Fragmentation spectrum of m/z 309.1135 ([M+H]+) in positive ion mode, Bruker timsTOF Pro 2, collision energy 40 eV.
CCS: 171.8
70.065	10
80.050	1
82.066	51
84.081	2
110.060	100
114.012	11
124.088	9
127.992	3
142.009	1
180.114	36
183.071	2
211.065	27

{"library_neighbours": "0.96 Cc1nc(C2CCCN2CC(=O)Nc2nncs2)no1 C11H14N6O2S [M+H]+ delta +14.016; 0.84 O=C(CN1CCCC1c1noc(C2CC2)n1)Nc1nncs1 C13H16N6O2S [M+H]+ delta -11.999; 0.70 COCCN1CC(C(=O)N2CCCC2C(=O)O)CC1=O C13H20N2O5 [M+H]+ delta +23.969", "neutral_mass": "308.1055", "candidate_formulas": "C14H19F3O2S (+1.4 ppm), C12H16N6O2S (+2.2 ppm), C20H17FS (+8.8 ppm); 50 CHNOPSFCl formulas within 10 ppm", "formula": "C12H16N6O2S", "precursor_ion": "C12H17N6O2S+", "fragments": "180.114 C9H14N3O+; 110.060 C6H8NO+; 82.066 C5H8N+", "name": "2-[2-(5-ethyl-1,2,4-oxadiazol-3-yl)pyrrolidin-1-yl]-N-(1,3,4-thiadiazol-2-yl)acetamide", "smiles": "CCc1nc(C2CCCN2CC(=O)Nc2nncs2)no1"}
